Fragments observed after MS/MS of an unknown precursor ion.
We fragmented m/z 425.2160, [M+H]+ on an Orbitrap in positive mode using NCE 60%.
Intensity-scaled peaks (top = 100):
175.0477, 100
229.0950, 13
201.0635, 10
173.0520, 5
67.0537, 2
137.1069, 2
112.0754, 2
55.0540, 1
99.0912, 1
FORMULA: C21H27F3N4O2
SMILES: CC(=O)N1CCN(CC#CCOC2CCN(c3cccc(C(F)(F)F)n3)CC2)CC1
